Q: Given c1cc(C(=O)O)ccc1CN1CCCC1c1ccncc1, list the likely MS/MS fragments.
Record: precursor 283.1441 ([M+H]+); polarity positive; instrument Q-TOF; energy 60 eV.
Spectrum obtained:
{"ms2": [[77.039, 264, "C6H5+"], [79.055, 46, "C6H7+"], [107.050, 1000, "C7H7O+"], [130.066, 21, "C9H8N+"], [135.045, 137, "C8H7O2+"]]}
